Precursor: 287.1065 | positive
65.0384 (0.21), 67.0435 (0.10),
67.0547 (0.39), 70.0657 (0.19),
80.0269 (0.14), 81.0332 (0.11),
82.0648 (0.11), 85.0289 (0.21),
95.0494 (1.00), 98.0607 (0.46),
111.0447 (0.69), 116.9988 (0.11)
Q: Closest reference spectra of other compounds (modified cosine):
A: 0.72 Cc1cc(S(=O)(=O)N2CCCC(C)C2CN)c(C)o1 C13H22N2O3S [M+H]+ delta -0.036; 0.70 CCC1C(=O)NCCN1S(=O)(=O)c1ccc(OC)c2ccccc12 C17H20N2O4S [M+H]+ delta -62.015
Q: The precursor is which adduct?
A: [M+H]+
Q: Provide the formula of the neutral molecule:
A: C12H18N2O4S
Q: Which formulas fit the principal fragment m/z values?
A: 98.0607 C5H8NO+; 95.0494 C6H7O+; 67.0547 C5H7+
Q: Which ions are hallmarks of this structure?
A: 70.0657 = pyrrolinium (proline/pyrrolidine immonium)
Q: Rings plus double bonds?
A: 5
Q: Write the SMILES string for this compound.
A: Cc1cc(S(=O)(=O)NCC2(C)CCC(=O)N2)c(C)o1
Q: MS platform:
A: Bruker timsTOF Pro 2
Q: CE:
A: 60 eV
Q: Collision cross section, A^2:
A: 166.3
